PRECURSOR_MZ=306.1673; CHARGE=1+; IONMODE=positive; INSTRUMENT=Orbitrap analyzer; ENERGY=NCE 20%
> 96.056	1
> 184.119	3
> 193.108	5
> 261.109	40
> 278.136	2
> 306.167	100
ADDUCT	[M+H]+
FORMULA	C13H19N7O2
SMILES	CCOc1ccc(Oc2nc(N(C)C)nc(N(C)C)n2)nn1
